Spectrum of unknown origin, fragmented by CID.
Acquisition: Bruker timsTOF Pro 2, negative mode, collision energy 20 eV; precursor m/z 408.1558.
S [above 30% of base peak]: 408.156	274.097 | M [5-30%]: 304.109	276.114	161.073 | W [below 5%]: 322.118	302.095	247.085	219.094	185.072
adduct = [M-H]-
formula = C22H23N3O5
groups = carboxylic acid; amide; methoxy; benzene ring; pyrazole
smiles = N(C)(CCC(=O)O)C(=O)c1cn(-c2ccccc2)nc1-c1ccc(OC)cc1OC
